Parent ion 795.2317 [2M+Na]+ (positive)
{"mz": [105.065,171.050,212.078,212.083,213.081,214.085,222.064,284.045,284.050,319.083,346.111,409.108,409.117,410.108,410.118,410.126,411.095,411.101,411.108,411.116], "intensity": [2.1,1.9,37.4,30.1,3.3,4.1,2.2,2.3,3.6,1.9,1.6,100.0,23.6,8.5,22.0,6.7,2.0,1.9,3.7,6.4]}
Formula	C19H19FN4O2S
Smiles	COc1ccccc1-n1c(C)nnc1SCC(=O)NCc1ccc(F)cc1
Instrument	Bruker timsTOF Pro 2
Collision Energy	60 eV
Ccs	270.5
